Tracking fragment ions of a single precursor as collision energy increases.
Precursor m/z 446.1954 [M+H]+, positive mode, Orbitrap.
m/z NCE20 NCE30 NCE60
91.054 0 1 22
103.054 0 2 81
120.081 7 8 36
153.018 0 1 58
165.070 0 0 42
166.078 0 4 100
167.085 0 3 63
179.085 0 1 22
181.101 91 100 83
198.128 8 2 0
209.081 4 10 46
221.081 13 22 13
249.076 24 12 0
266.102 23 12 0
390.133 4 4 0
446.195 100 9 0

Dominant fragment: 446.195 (C27H28NO5+) at low energy, 166.078 (C13H10+) at high energy.
fragments: 266.102 C13H16NO5+; 249.076 C13H13O5+; 221.081 C12H13O4+; 209.081 C11H13O4+; 181.101 C14H13+; 179.085 C14H11+; 167.085 C13H11+; 166.078 C13H10+
formula: C27H27NO5
smiles: CC1(C)CC(=O)c2c(O)cc(OCC(=O)NCC(c3ccccc3)c3ccccc3)cc2O1
